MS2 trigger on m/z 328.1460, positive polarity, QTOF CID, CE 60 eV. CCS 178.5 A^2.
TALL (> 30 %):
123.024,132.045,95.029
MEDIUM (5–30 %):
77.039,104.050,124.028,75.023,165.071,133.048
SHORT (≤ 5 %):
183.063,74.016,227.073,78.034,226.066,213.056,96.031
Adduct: [M+H]+
Candidate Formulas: C11H18FN9S (-0.8 ppm), C18H18FN3O2 (+1.3 ppm), C13H21N5O3S (+6.8 ppm), C11H23F2N5S2 (+7.4 ppm), C12H23ClFN3O4 (+8.0 ppm); 40 CHNOPSFCl formulas within 10 ppm
Formula: C18H18FN3O2
Fragments: 132.045 C8H6NO+; 123.024 C7H4FO+; 95.029 C6H4F+
Smiles: O=C(NCc1cccc(NC(=O)c2ccc(F)cc2)c1)NC1CC1
